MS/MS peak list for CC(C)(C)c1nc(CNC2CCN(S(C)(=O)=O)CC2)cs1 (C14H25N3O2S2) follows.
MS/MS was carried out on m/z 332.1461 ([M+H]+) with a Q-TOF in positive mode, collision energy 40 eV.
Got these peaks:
• 70.9963(3.1)
• 98.0068(49.2)
• 112.0224(5.7)
• 154.0691(100.0)
Collision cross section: 175.8
